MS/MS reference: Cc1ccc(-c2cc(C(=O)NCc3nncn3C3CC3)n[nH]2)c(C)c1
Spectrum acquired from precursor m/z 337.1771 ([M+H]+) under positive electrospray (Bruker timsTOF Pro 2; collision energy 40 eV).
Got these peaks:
110.072,15[C5H8N3+] 122.072,22[C6H8N3+] 128.062,2 139.098,28[C6H11N4+] 143.086,2 144.081,7 199.087,100[C12H11N2O+]
Ion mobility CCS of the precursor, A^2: 191.7
